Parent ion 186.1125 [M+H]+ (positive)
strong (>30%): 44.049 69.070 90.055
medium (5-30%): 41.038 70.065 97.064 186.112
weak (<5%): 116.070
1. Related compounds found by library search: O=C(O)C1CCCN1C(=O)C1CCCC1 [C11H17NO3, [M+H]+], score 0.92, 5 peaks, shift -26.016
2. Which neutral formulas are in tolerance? C9H15NO3 (+0.2 ppm)
3. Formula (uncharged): C9H15NO3
4. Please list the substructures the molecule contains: carboxylic acid, amide
5. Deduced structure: C1CCC(C(=O)NC(C)C(=O)O)C1
6. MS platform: Orbitrap ID-X, MSn scans merged into one pseudo-MS2
7. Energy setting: merged NCE 15/20/40/60
